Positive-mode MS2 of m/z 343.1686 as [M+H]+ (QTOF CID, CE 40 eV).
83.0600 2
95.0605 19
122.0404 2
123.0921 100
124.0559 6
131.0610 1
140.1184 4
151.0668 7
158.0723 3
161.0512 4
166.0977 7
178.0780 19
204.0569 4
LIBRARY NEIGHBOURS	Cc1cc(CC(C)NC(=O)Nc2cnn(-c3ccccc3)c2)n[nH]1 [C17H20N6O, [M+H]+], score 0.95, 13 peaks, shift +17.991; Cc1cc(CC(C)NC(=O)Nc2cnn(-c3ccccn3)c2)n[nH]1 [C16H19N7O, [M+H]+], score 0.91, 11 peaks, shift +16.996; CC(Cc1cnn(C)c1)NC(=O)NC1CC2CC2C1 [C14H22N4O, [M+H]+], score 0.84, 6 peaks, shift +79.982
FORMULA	C17H19FN6O
FRAGMENTS	204.0569 C10H7FN3O+; 178.0780 C9H9FN3+; 166.0977 C8H12N3O+; 161.0512 C9H6FN2+; 140.1184 C7H14N3+; 123.0921 C7H11N2+; 95.0605 C5H7N2+
RDBE	11
SMILES	c1c(NC(=O)NC(C)Cc2cc(C)[nH]n2)cnn1-c1ccccc1F
